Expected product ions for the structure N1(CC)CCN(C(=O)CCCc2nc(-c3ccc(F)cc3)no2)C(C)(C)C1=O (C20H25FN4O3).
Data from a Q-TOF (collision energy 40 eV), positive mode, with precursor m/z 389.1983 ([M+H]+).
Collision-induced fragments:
167.1190 100
137.0520 92
140.1083 89
191.0626 74
126.0923 66
205.0780 45
129.1396 37
304.1479 27
157.1348 20
151.0674 20
112.0763 18
140.0715 15
139.1238 15
163.0316 14
100.0763 13
162.0724 11
